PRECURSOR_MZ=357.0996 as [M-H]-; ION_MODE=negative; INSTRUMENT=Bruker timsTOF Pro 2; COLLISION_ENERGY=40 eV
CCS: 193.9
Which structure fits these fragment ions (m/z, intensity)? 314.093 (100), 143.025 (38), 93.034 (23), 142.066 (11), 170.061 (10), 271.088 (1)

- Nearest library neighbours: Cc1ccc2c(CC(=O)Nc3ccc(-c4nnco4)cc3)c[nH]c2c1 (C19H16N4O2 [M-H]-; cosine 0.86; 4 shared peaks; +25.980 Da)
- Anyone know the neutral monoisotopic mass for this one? 358.1066
- Formula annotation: C20H14N4O3
- Peak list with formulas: 170.061 C11H8NO-; 143.025 C8H3N2O-; 142.066 C10H8N-; 93.034 C6H5O-
- Structure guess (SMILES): O=C(Nc1cccc(-c2nnco2)c1)c1ccc(Oc2ccccc2)nc1
